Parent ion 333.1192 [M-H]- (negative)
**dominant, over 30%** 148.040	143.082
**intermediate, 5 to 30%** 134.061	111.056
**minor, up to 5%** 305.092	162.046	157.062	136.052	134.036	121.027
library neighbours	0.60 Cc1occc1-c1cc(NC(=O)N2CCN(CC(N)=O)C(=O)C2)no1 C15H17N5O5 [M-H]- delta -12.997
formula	C15H18N4O5
fragments	148.040 C8H6NO2-; 143.082 C6H11N2O2-; 111.056 C5H7N2O-
smiles	COCCN1CN(C(=O)Nc2cc(-c3ccoc3C)on2)CC1=O
instrument	Bruker timsTOF Pro 2
collision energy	40 eV
ccs	189.0
